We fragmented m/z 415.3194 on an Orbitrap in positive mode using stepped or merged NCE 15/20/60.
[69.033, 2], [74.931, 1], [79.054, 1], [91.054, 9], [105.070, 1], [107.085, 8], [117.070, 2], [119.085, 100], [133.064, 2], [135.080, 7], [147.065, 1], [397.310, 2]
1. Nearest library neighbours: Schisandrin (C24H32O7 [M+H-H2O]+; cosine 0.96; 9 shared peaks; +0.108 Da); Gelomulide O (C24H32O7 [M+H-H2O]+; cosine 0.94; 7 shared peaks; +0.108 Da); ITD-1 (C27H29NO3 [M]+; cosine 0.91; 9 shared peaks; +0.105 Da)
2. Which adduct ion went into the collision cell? [M+H-2H2O]+
3. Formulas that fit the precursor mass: C21H39FN10 (-2.4 ppm), C27H46O5 (-2.8 ppm), C23H42N6O3 (+3.1 ppm), C21H44F2N6S (+3.6 ppm), C23H50N2O2S2 (+4.2 ppm); 16 CHNOPSFCl formulas within 5 ppm
4. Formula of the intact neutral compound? C27H46O5
5. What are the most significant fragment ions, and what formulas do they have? 135.080 C9H11O+, 119.085 C9H11+, 107.085 C8H11+, 91.054 C7H7+
6. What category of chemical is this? Bile acids, alcohols and derivatives
7. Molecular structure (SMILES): C12CC(O)C3(C)C(C(C)CC(C)C(=O)O)CCC3C1C(O)C(CC)C1CC(O)CCC12C
